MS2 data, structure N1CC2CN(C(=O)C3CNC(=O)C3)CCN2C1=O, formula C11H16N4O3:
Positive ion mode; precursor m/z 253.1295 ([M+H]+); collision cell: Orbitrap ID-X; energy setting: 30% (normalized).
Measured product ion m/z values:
**Big peaks (over 30%)** 142.0970; 224.1026
**Mid-size peaks (5 to 30%)** 84.0440; 196.1076; 253.1291
**Small peaks (up to 5%)** 140.0814
